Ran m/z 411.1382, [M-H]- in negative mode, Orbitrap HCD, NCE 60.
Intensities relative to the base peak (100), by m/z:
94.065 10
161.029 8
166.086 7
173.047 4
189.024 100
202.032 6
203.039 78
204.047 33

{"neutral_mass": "412.1457", "formula": "C22H24N2O4S", "smiles": "c1c(SCC(=O)c2[nH]c(C)c(C(=O)OCC)c2C)nc2cc(OC)ccc2c1C", "name": "ethyl 5-{[(7-methoxy-4-methyl-2-quinolinyl)sulfanyl]acetyl}-2,4-dimethyl-1H-pyrrole-3-carboxylate"}
